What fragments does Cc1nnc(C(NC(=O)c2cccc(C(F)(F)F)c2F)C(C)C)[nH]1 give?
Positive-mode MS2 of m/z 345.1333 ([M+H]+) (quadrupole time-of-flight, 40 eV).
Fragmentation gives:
abundant	138.1030 [C7H12N3+]; 191.0124 [C8H3F4O+]
less abundant	96.0560 [C4H6N3+]; 110.0718; 97.0637; 123.0796
low abundance	84.0563 [C3H6N3+]; 208.0387 [C8H6F4NO+]
